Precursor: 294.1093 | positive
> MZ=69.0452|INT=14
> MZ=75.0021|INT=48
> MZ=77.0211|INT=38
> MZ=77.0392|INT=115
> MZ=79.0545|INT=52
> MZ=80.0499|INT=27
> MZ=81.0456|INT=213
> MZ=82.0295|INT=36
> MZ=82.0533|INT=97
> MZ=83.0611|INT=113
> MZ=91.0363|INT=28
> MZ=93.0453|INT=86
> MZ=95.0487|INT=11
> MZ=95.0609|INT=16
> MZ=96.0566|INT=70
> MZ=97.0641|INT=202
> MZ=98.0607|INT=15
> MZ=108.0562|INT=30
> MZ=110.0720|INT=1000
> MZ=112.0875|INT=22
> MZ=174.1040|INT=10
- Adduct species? [M+H]+
- Formula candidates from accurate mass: C12H21FNO2PS (+1.9 ppm), C8H16ClF4N5 (-3.5 ppm), C11H17F2N3O2S (+3.6 ppm), C14H16FN3OS (+7.5 ppm); 33 CHNOPSFCl formulas within 10 ppm
- Suggest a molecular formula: C11H17F2N3O2S
- Which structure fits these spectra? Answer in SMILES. CN(c1ccn(C)n1)S(=O)(=O)CC1C(C)(C)C1(F)F
- Instrument: Bruker timsTOF Pro 2
- CE: 60 eV
